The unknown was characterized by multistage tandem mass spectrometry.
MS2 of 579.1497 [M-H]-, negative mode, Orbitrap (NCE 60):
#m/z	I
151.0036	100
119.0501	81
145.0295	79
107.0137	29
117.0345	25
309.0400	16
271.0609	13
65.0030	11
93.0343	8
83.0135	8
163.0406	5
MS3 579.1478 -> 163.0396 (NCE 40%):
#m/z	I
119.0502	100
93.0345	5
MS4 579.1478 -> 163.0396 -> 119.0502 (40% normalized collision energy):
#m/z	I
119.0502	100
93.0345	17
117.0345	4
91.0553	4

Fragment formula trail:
C30H27O12- -(C21H20O9)-> C9H7O3- -(CO2)-> C8H7O-
FORMULA: C30H28O12
NP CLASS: Shikimates and Phenylpropanoids; Flavonoids
SMILES: O=C(C=Cc1ccc(O)cc1)OC1C(O)C(CO)OC(Oc2cc(O)c3c(c2)OC(c2ccc(O)cc2)CC3=O)C1O
NAME: 7-[3-O-(4-Hydroxycinnamoyl)-beta-D-glucopyranosyloxy]-4',5-dihydroxyflavanone
